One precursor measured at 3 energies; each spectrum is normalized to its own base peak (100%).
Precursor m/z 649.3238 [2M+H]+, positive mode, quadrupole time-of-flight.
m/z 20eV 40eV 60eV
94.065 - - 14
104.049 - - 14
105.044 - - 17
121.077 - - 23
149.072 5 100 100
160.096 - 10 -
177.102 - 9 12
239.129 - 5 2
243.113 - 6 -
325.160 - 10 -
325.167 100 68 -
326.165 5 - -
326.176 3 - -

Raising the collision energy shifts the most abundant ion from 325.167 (C18H21N4O2+) to 149.072 (C8H9N2O+).
Fragments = 325.167 C18H21N4O2+, 177.102 C10H13N2O+, 149.072 C8H9N2O+, 121.077 C7H9N2+, 105.044 C6H5N2+, 104.049 C7H6N+, 94.065 C6H8N+
Formula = C18H20N4O2
Smiles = CC1CN(C(=O)C2CC2c2cnn(C)c2)c2ccccc2NC1=O
